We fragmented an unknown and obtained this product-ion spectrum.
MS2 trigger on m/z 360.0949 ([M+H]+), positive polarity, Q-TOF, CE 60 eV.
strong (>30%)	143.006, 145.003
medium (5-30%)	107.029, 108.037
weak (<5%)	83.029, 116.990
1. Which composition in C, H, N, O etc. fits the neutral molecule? C15H19ClFN3O2S
2. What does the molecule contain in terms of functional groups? sulfonamide, benzene ring, pyrazole, aryl fluoride, aryl chloride
3. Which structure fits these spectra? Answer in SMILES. CCN(C)S(=O)(=O)c1c(C)nn(Cc2ccc(Cl)cc2F)c1C
4. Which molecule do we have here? 1-[(4-chloro-2-fluorophenyl)methyl]-N-ethyl-N,3,5-trimethyl-1H-pyrazole-4-sulfonamide
